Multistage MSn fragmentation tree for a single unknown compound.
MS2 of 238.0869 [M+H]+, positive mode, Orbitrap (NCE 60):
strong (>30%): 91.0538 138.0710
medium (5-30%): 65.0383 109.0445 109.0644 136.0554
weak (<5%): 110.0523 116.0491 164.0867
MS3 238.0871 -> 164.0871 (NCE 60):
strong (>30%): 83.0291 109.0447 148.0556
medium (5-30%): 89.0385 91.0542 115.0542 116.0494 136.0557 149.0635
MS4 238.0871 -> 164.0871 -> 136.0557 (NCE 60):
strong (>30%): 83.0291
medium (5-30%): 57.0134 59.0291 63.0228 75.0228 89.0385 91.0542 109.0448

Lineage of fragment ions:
C12H13FNO3+ -(C2H2O3)-> C10H11FN+ -(C2H4)-> C8H7FN+
1. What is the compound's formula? C12H12FNO3
2. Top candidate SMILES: Cc1ccc(N2CC(C(=O)O)CC2=O)c(F)c1
3. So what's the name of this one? 1-(2-fluoro-4-methylphenyl)-5-oxopyrrolidine-3-carboxylic acid
